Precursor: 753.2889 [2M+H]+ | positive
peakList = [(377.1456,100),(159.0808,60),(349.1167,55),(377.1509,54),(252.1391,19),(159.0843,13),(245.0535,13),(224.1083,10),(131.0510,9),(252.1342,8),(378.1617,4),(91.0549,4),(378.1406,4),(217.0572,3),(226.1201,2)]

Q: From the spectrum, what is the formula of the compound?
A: C20H19F3N2O2
Q: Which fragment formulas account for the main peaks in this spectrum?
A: 245.0535 C10H8F3N2O2+; 159.0808 C11H11O+
Q: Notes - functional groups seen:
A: amide; benzene ring; trifluoromethyl
Q: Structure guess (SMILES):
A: O=C(NCC(F)(F)F)c1ccc(NC(=O)c2ccc(C3CCC3)cc2)cc1
Q: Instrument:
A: Bruker timsTOF Pro 2
Q: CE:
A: 60 eV
Q: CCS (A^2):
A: 282.1
